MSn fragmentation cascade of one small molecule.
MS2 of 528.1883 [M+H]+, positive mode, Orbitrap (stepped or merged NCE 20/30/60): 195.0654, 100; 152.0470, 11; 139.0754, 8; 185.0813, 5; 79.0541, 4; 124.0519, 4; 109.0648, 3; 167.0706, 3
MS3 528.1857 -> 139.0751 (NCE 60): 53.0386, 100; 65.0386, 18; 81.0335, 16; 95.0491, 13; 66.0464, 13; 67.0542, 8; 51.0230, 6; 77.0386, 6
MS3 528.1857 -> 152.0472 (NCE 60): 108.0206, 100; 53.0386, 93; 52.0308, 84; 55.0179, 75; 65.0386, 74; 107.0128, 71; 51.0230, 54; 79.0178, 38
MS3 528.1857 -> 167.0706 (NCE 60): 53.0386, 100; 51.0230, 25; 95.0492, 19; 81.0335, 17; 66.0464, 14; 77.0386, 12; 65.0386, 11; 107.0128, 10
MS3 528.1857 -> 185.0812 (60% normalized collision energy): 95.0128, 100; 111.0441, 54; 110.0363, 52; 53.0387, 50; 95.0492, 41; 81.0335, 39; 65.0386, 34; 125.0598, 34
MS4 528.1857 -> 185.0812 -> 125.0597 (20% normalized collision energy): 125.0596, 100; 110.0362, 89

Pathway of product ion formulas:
C27H30NO10+ -(C19H19NO8)-> C8H11O2+
C27H30NO10+ -(C19H22NO7)-> C8H8O3+
C27H30NO10+ -(C18H19NO7)-> C9H11O3+
C27H30NO10+ -(C18H17NO6)-> C9H13O4+ -(C2H4O2)-> C7H9O2+
1. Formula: C27H29NO10
2. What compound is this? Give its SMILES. COc1cc(C(=O)OCc2cccc(COC(=O)c3cc(OC)c(OC)c(OC)c3)n2)cc(OC)c1OC
3. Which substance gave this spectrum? Pirozadil
